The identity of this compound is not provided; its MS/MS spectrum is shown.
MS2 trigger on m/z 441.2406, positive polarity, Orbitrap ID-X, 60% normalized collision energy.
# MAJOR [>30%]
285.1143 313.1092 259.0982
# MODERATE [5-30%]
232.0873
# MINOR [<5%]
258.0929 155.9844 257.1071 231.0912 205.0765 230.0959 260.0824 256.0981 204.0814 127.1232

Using [M+H]+, the arithmetic 441.2406 - 1.0073 gives 440.2333 Da for M.
56 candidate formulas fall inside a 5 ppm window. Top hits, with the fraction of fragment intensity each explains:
C15H33FN8O4S +0.8 ppm, 93%
C26H28N6O +2.0 ppm, 98%
C20H35F3N2O3S +2.9 ppm, 92%
Preferred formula C26H28N6O -- +2.0 ppm, RDBE 16, strongest fragment support.
Fragment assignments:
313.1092 C19H13N4O+, loss of C7H16N2
285.1143 C18H13N4+, loss of C8H16N2O
232.0873 C15H10N3+, loss of C11H19N3O
Likely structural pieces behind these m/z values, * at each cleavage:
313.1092 *Cc1cnc(-c2cc(-c3cccc4[nH]ccc34)cc3[nH]ncc23)o1
232.0873 *c1cc(-c2cccc3[nH]ccc23)cc2[nH]ncc12
Identified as nemiralisib (C26H28N6O); SMILES: CC(C)N1CCN(Cc2cnc(-c3cc(-c4cccc5[nH]ccc45)cc4[nH]ncc34)o2)CC1
